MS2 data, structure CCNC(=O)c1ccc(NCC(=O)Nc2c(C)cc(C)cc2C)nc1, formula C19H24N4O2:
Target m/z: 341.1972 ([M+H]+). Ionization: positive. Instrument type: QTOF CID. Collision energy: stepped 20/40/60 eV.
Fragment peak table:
178.099 100 <C9H12N3O+>, 206.094 49 <C10H12N3O2+>, 135.056 7 <C7H7N2O+>, 341.198 4 <C19H25N4O2+>, 133.040 4 <C7H5N2O+>, 149.071 4 <C8H9N2O+>, 78.034 3 <C5H4N+>, 150.067 3 <C7H8N3O+>, 107.061 3 <C6H7N2+>, 106.029 2 <C6H4NO+>
CCS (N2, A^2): 193.9
